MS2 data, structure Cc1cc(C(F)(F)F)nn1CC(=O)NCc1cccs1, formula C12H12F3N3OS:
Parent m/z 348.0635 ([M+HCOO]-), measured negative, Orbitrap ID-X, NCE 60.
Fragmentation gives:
Tall: m/z 44.9979	143.0428	149.0334
Medium: m/z 63.9622	68.9955	78.9858	82.9959	123.0365	163.0491
Short: m/z 41.9982	161.0335
